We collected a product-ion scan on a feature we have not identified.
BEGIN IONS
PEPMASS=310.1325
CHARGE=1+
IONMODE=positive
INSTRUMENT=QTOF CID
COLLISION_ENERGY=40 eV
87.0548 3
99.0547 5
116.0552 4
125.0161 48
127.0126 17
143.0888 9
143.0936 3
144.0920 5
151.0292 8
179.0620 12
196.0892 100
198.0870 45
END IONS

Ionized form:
[M+H]+
Which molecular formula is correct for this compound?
C15H20ClN3O2
Q: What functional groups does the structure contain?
amide; urea; benzene ring; pyrrolidine; aryl chloride
Which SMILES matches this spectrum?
CN(CC(=O)N1CCCC1Cc1ccccc1Cl)C(N)=O
